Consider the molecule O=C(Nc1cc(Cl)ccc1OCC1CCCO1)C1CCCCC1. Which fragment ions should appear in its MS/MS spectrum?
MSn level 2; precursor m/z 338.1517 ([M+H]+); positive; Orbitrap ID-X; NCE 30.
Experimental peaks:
55.054 7
83.085 100
85.064 8
111.080 8
210.068 3
228.079 31
